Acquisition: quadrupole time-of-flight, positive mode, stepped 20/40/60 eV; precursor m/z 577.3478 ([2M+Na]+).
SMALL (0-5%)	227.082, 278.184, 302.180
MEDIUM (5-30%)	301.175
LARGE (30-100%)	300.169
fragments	300.169 C15H23N3NaO2+
formula	C15H23N3O2
smiles	CCN(CC)C(=O)NCc1ccc(OCC2CC2)nc1
